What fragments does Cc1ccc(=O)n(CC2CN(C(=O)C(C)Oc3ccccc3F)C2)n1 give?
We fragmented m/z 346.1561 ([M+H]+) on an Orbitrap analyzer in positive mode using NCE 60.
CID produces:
69.033	22 C4H5O+
69.057	46 C4H7N+
70.065	63 C4H8N+
111.055	60 C5H7N2O+
121.076	50 C7H9N2+
123.055	27 C6H7N2O+
124.075	30 C7H10NO+
125.083	56 C7H11NO+
135.091	28 C8H11N2+
139.055	65 C8H8FO+
149.071	100 C8H9N2O+
163.086	39 C9H11N2O+
